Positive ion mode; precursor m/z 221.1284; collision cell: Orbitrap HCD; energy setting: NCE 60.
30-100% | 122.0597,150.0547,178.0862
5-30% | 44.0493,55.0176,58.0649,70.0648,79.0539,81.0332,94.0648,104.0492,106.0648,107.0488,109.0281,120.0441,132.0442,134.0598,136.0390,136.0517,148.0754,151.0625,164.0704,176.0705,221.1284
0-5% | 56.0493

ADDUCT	[M+H]+
NEUTRAL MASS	220.1212
PRECURSOR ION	C12H17N2O2+
FRAGMENTS	178.0862 C10H12NO2+; 164.0704 C9H10NO2+; 150.0547 C8H8NO2+; 122.0597 C7H8NO+; 109.0281 C6H5O2+
FORMULA	C12H16N2O2
RDBE	6
CLASS	Diazinanes / Piperazines
GROUPS	secondary amine; aniline nitrogen; benzene ring; piperazine
SMILES	c1cc2c(c(N3CCNCC3)c1)OCCO2
NAME	Eltoprazine
